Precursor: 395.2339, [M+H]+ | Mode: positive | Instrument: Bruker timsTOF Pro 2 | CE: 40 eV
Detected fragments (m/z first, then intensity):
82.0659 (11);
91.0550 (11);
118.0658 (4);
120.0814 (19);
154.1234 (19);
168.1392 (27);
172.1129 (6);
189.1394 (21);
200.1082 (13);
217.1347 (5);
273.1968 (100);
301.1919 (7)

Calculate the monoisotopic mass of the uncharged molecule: 394.2256. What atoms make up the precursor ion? C24H31N2O3+. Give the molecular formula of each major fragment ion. 273.1968 C17H25N2O+, 189.1394 C12H17N2+, 168.1392 C10H18NO+, 154.1234 C9H16NO+, 120.0814 C8H10N+. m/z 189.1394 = C12H17N2+. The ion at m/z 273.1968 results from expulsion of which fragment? C7H6O2. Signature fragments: 91.0550 = benzyl/tropylium. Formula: C24H30N2O3. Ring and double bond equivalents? 11. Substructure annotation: amide; benzene ring; piperidine. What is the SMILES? CCCCC(=O)NC1CCN(C(=O)C(Oc2ccccc2)c2ccccc2)CC1.
